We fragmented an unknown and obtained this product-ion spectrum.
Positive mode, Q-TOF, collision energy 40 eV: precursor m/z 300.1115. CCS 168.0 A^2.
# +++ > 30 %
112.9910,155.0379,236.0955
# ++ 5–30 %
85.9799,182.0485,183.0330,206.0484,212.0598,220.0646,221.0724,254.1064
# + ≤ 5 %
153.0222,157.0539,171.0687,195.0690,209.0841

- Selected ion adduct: [M+H]+
- Exact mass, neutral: 299.1037
- Suggest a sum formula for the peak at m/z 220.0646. C11H11ClN3+
- Molecular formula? C13H18ClN3O3
- Unsaturation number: 6
- Annotation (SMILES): CC(C)c1ncc(Cl)c(C(=O)NCC(C)(C)C(=O)O)n1
